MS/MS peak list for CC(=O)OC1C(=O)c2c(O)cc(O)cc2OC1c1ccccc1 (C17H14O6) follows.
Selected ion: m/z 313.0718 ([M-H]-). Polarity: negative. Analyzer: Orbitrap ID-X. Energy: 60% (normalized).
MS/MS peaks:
Strong [over 30%]: 253.050 [C15H9O4-]
Medium [5 to 30%]: 59.013 [C2H3O2-] / 63.023 [C5H3-] / 65.003 [C4HO-] / 107.013 [C6H3O2-] / 143.049 [C10H7O-] / 145.029 [C9H5O2-] / 151.003 [C7H3O4-] / 165.070 / 181.065 [C13H9O-] / 185.060 [C12H9O2-] / 197.060 [C13H9O2-] / 209.060 [C14H9O2-]
Weak [up to 5%]: 119.050 [C8H7O-] / 125.024 [C6H5O3-] / 167.049 [C12H7O-] / 180.057 [C13H8O-] / 211.039 [C13H7O3-] / 225.055 [C14H9O3-] / 271.060 [C15H11O5-]
